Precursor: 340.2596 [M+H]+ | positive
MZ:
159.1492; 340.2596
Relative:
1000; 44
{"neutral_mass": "339.2522", "formula": "C18H33N3O3", "groups": "alcohol, tertiary amine, urea, piperazine", "smiles": "CC1CN(C(=O)NCC2CCOC3(CCC3)C2)CC(C)N1CCO", "instrument": "Orbitrap ID-X", "collision_energy": "NCE 20"}
